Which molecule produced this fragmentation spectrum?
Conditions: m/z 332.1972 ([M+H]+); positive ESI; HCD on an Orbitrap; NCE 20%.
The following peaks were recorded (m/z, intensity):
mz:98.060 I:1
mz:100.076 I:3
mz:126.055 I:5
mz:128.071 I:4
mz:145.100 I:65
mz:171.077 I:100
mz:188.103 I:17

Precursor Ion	C18H26N3O3+
Fragments	188.103 C7H14N3O3+; 171.077 C7H11N2O3+; 128.071 C6H10NO2+; 126.055 C6H8NO2+
Formula	C18H25N3O3
Rdbe	8
Smiles	Cc1ccc2c(c1)C(NC(=O)NCC1CCC(C(N)=O)O1)C(C)C2
